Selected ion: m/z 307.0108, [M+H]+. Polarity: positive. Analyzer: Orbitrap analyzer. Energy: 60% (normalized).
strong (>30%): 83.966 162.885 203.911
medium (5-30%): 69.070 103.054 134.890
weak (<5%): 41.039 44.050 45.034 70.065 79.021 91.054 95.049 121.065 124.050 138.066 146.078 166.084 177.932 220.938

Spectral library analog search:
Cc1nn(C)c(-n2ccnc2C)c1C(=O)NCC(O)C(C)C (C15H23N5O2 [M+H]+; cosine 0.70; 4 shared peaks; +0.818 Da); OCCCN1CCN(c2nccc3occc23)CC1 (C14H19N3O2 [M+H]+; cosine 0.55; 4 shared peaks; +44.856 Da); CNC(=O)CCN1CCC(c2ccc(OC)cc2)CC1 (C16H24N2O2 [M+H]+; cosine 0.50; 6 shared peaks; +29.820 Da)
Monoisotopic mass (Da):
306.0038
Candidate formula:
C10H15BrN2O2S
Assign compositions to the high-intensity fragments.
203.911 C5H3BrNOS+, 95.049 C6H7O+, 70.065 C4H8N+, 69.070 C5H9+, 41.039 C3H5+
Contained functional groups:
amide; alcohol; aryl bromide
Write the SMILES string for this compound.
Cc1nsc(Br)c1C(=O)NC(C)CC(C)O
